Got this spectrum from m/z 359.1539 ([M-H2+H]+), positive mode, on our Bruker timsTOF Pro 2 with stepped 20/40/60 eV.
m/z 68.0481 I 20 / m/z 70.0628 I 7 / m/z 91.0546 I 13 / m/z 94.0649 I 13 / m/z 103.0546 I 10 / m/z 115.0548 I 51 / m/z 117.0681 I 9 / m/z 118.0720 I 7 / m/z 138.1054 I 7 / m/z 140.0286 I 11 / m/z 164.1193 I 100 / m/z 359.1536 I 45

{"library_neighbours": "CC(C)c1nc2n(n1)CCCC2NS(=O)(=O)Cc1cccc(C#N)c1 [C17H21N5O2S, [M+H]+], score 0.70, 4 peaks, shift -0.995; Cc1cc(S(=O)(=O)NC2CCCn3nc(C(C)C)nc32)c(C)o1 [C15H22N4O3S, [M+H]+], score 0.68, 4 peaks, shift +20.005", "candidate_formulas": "C18H24N4O2S (+0.8 ppm), C12H29ClN4O4S (+6.9 ppm), C13H22F2N8S (-9.3 ppm); 73 CHNOPSFCl formulas within 10 ppm", "formula": "C18H24N4O2S", "precursor_ion": "C18H23N4O2S+", "smiles": "CC(C)c1nc2n(n1)CCCC2NS(=O)(=O)C1Cc2ccccc2C1", "name": "N-[2-(propan-2-yl)-5H,6H,7H,8H-[1,2,4]triazolo[1,5-a]pyridin-8-yl]-2,3-dihydro-1H-indene-2-sulfonamide"}
